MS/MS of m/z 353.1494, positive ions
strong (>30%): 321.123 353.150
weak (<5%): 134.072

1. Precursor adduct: [M+H]+
2. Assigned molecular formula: C15H21ClN6O2
3. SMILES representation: n1c(COC)nn2c1CCC(NC(=O)Cn1nc(C)c(Cl)c1C)C2
4. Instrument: Bruker timsTOF Pro 2
5. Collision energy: 20 eV
6. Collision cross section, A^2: 182.0
